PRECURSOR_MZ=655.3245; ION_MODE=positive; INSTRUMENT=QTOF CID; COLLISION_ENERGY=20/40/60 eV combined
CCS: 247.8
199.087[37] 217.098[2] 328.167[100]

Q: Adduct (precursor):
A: [2M+H]+
Q: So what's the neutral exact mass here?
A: 327.1583
Q: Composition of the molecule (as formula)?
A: C18H21N3O3
Q: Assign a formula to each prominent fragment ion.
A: 328.167 C18H22N3O3+, 199.087 C12H11N2O+
Q: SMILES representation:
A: Cc1cc(C)n(-c2ccc(C(=O)NC3CCC(C(=O)O)C3)cc2)n1
